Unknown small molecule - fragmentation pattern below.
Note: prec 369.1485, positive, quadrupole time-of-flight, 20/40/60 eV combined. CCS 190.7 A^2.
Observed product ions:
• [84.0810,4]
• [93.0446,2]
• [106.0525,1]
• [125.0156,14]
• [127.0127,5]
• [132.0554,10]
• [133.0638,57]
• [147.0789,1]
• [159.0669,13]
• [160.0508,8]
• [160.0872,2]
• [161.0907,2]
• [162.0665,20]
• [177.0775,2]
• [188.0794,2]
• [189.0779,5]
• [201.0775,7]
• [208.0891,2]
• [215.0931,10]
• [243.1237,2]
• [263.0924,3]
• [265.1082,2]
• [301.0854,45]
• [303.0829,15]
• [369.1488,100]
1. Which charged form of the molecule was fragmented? [M+H]+
2. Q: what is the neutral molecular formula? C20H21ClN4O
3. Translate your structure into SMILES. Cn1cnc2cc(C(=O)N(Cc3ccccc3Cl)C3CCCC3)cnc21
4. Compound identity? N-[(2-chlorophenyl)methyl]-N-cyclopentyl-3-methyl-3H-imidazo[4,5-b]pyridine-6-carboxamide
